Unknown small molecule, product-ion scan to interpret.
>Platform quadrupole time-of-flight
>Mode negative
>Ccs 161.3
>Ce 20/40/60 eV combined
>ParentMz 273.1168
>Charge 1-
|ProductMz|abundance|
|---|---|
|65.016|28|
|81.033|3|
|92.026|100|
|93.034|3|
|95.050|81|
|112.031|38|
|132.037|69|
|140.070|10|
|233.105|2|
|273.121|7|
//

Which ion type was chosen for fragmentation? [M-H]-. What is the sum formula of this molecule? C11H16F2N4O2. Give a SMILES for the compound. O=C(NCC1CCCC1O)Nc1cnn(C(F)F)c1.
